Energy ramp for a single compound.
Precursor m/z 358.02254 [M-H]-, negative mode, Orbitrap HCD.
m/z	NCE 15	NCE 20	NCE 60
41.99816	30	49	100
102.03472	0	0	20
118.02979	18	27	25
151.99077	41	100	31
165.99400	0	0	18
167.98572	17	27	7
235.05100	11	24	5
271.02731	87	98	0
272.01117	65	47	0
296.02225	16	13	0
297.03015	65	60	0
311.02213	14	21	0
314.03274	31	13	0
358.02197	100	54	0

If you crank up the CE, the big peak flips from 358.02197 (C16H9ClN3O5-) to 41.99816 (CNO-).
1. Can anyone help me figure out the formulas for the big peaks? 314.03274 C15H9ClN3O3-; 311.02213 C16H8ClN2O3-; 297.03015 C15H8ClN3O2-; 296.02225 C15H7ClN3O2-; 272.01117 C14H7ClNO3-; 271.02731 C14H8ClN2O2-; 235.05100 C14H7N2O2-; 118.02979 C7H4NO-
2. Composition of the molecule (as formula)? C16H10ClN3O5
3. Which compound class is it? Carboxylic acids and derivatives / Amino acids, peptides, and analogues
4. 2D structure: c1(C2=C(Nc3ccc(O)c(Cl)c3)C(=O)NC2=O)ccccc1[N+](=O)[O-]
